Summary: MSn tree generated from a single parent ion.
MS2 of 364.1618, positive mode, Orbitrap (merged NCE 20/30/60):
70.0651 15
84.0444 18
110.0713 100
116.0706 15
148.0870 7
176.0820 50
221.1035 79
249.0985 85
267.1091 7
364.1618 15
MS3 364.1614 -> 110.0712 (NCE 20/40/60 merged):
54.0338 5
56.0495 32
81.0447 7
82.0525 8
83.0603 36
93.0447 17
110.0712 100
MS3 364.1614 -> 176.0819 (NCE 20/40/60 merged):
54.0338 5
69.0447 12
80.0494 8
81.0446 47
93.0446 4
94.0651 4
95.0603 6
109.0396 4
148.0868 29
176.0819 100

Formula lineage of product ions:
C16H22N5O5+ -(C11H14N2O5)-> C5H8N3+
C16H22N5O5+ -(C7H12N2O4)-> C9H10N3O+
ADDUCT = [M+H]+
FORMULA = C16H21N5O5
CLASS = Organic Polymers / Polypeptides
SMILES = O=C1CCC(C(=O)NC(Cc2cnc[nH]2)C(=O)N2CCCC2C(=O)O)N1
NAME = Pglu-his-pro
